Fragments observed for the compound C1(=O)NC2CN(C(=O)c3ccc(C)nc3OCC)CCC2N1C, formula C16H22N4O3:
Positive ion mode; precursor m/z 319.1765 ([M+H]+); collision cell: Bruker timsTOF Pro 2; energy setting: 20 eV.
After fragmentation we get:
high [over 30%] | 319.1770,291.1458,164.0711,136.0399
mid [5 to 30%] | 156.1139
low [up to 5%] | 184.1449
